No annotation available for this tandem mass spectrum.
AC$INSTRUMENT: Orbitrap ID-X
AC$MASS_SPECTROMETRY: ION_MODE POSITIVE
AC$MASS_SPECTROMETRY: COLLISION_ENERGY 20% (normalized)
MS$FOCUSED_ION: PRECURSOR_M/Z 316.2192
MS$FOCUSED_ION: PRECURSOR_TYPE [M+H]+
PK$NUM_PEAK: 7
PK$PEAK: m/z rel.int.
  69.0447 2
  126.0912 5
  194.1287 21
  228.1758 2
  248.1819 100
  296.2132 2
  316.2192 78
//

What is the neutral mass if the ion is [M+H]+? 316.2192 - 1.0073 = 315.2119 Da.
A 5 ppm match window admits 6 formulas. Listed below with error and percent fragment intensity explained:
C16H27F2N3O -0.9 ppm, 100%
C19H26FN3 +2.7 ppm, 2%
C18H31ClFN -3.1 ppm, 2%
C11H25N9O2 -3.8 ppm, 21%
C9H24F3N9 +4.0 ppm, 0%
With C16H27F2N3O, the peak at m/z 228.1758 becomes C13H23FNO+; with C11H25N9O2 it stays unassigned.
Fragment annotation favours C16H27F2N3O, with a -0.9 ppm error and RDBE of 4.
Fragments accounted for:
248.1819 C13H24F2NO+, loss of C3H4N2
194.1287 C10H16N3O+, loss of C6H12F2
126.0912 C7H12NO+, loss of C9H16F2N2
So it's CCC(F)(F)C(C)(C)CNC1CC(Cn2ccnc2)CC1O, which fits C16H27F2N3O.
